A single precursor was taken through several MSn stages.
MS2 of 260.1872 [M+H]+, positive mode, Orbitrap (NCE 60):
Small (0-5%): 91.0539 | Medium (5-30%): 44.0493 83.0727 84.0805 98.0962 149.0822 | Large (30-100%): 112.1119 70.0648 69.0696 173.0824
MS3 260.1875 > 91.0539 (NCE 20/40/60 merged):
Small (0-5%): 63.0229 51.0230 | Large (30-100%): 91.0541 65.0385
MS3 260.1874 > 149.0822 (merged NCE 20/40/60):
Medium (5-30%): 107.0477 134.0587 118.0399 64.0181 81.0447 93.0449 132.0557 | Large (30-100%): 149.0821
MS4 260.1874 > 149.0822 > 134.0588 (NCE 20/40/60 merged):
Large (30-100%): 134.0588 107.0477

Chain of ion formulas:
C14H22N5+ -(C7H13N)-> C7H9N4+ -(CH3)-> C6H6N4+
Write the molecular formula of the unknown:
C14H21N5
Which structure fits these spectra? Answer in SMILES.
CC1CCN(C)CC1N(C)c1ncnc2[nH]ccc12
